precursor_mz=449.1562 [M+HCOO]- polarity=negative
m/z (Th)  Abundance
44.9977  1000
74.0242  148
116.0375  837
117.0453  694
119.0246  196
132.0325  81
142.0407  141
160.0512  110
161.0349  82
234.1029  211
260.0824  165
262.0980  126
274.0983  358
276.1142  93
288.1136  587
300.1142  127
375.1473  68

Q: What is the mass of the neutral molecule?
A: 404.1597
Q: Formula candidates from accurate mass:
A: C16H29ClN6S2 (-0.9 ppm), C12H26ClFN6O6 (-1.6 ppm), C20H30ClFO3S (-2.0 ppm), C21H20N6O3 (-4.2 ppm); 75 CHNOPSFCl formulas within 5 ppm
Q: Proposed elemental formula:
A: C21H20N6O3
Q: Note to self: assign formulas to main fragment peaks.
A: 74.0242 C2H4NO2-
Q: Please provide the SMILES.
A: O=C1COCC(CC2CN(C(=O)c3cccc(-n4cnnn4)c3)c3ccccc32)N1
Q: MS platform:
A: Orbitrap ID-X
Q: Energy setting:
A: 60% (normalized)
